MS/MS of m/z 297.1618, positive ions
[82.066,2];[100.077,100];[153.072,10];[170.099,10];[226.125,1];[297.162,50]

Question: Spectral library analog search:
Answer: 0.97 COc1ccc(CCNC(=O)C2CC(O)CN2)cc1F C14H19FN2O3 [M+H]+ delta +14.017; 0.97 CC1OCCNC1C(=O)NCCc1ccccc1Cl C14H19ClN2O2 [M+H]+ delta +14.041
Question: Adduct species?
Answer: [M+H]+
Question: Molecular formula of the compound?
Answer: C15H21FN2O3
Question: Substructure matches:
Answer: amide; methoxy; secondary amine; benzene ring; morpholine; aryl fluoride
Question: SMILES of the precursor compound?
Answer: COc1ccc(CCNC(=O)C2NCCOC2C)cc1F
Question: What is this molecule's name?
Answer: (2R,3S)-N-[2-(3-fluoro-4-methoxyphenyl)ethyl]-2-methylmorpholine-3-carboxamide
Question: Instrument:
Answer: Bruker timsTOF Pro 2
Question: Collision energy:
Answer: 20 eV
Question: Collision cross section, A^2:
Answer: 161.2
